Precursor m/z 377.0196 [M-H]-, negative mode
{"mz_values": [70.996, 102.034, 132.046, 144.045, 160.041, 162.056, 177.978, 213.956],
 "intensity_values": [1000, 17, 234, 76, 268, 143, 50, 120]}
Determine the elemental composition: C17H15ClN2O2S2. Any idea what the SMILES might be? Cc1nc(-c2ccc(Cl)s2)sc1C(=O)NCc1cccc(CO)c1. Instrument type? Bruker timsTOF Pro 2. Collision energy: 40 eV. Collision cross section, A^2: 195.7.
